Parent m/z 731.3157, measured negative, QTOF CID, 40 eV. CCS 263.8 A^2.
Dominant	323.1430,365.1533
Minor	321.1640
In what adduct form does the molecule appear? [2M-H]-. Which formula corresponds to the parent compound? C18H26N2O4S. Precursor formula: C36H51N4O8S2-. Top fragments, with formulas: 323.1430 C16H23N2O3S-. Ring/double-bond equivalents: 7. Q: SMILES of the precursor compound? CC(=O)N(CC(=O)O)C1CCCN(C(=O)CCCc2cccs2)CC1.
